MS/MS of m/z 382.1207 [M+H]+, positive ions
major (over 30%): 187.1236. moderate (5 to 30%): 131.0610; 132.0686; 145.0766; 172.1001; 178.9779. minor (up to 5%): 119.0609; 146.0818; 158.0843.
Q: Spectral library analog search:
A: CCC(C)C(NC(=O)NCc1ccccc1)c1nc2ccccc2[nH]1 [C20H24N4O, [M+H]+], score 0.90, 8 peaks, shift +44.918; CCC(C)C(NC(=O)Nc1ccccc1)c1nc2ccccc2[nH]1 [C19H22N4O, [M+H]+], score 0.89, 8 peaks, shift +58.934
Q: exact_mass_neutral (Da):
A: 381.1123
Q: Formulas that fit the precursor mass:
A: C18H18F3N3OS (+3.0 ppm), C16H21ClN5O2P (+3.4 ppm), C12H18ClF6N5 (-5.4 ppm), C9H22ClF2N7O3S (-7.1 ppm); 135 CHNOPSFCl formulas within 10 ppm
Q: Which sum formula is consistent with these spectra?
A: C18H18F3N3OS
Q: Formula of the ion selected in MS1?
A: C18H19F3N3OS+
Q: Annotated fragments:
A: 178.9779 C6H2F3OS+, 132.0686 C8H8N2+, 119.0609 C7H7N2+
Q: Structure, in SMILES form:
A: CCC(C)C(NC(=O)c1cscc1C(F)(F)F)c1nc2ccccc2[nH]1
Q: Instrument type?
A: Bruker timsTOF Pro 2
Q: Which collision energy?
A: 40 eV
Q: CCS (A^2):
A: 185.4
